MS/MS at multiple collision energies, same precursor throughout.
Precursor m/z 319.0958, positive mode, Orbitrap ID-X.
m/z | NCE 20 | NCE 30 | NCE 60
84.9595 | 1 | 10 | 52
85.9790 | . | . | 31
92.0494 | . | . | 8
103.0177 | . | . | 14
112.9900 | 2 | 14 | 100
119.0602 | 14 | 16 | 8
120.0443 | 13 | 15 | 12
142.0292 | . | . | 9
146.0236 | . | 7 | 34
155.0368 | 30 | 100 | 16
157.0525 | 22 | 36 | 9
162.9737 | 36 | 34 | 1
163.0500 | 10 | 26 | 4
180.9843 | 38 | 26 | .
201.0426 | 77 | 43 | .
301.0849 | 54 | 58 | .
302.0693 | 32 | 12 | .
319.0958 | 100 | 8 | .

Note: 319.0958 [C15H16ClN4O2+] is the top peak at low CE, replaced by 112.9900 [C4H2ClN2+] once the energy is high.
Adduct: [M+H]+
Formula: C15H15ClN4O2
Smiles: CC(C)c1ncc(Cl)c(C(=O)Nc2ccc(C(N)=O)cc2)n1
